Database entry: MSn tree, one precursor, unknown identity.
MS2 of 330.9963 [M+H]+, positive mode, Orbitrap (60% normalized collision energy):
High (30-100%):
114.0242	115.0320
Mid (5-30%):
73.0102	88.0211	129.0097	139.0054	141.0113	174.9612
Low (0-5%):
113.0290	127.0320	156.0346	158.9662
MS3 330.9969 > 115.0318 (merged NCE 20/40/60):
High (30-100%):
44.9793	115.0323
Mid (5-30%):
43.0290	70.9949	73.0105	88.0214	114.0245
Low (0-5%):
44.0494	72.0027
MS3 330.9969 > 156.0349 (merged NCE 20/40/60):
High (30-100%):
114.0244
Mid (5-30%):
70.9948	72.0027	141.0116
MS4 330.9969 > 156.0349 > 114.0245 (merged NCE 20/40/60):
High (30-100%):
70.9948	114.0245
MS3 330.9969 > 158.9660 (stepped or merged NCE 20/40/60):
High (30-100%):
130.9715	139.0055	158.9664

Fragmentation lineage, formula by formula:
C12H12ClN2O3S2+ -(C8H5ClO3S)-> C4H7N2S+
C12H12ClN2O3S2+ -(C6H4ClO2S)-> C6H8N2OS+ -(C2H2O)-> C4H6N2S+
C12H12ClN2O3S2+ -(C6H8N2O2S)-> C6H4ClOS+
Neutral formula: C12H11ClN2O3S2. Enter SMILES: Cc1csc(NC(=O)CS(=O)(=O)c2ccc(Cl)cc2)n1. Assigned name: 2-[(4-chlorophenyl)sulfonyl]-N-(4-methyl-1,3-thiazol-2-yl)acetamide.
